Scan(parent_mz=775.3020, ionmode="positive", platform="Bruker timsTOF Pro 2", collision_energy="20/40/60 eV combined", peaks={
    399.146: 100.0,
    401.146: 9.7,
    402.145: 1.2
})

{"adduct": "[2M+Na]+", "neutral_mass": "376.1569", "formula": "C18H24N4O3S"}
